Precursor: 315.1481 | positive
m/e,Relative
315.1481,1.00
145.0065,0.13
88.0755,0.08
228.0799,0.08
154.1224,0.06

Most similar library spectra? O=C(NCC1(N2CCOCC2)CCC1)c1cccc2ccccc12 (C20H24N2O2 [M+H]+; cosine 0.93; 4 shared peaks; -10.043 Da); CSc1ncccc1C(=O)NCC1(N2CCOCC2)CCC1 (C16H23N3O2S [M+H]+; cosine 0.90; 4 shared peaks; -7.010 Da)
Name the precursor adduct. [M+H]+
Deduce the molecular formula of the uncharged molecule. C13H22N4O3S
Assign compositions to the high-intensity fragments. 228.0799 C9H14N3O2S+; 154.1224 C9H16NO+; 145.0065 C4H5N2O2S+; 88.0755 C4H10NO+
Enter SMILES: Cn1cc(S(=O)(=O)NCC2(N3CCOCC3)CCC2)cn1
Instrument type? Orbitrap ID-X
Which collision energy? 20% (normalized)
